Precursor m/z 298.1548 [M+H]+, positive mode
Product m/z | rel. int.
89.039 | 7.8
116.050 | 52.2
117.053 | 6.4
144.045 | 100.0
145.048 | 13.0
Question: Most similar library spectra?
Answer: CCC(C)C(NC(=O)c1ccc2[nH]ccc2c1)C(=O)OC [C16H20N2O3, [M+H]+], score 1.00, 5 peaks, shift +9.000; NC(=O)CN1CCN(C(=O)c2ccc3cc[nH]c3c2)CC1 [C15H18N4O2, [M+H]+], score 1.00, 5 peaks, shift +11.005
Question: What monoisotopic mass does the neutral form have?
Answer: 297.1477
Question: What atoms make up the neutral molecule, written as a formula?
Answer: C17H19N3O2
Question: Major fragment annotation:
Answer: 144.045 C9H6NO+, 116.050 C8H6N+
Question: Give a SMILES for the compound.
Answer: C1(=O)CCC(NC(=O)c2ccc3cc[nH]c3c2)C2(CCC2)N1
Question: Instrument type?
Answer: Bruker timsTOF Pro 2
Question: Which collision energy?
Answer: stepped 20/40/60 eV
Question: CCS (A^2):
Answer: 173.8
